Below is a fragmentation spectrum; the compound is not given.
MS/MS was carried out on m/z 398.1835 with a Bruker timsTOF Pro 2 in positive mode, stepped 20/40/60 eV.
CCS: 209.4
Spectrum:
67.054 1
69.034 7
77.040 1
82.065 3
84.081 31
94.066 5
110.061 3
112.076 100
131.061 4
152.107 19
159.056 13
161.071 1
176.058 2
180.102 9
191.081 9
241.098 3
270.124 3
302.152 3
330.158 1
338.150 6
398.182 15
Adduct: [M+H]+
Formula: C20H23N5O4
Smiles: COC(=O)c1cn(-c2ccc(NC(=O)C3CCN(C(=O)C4CC4)CC3)cc2)nn1
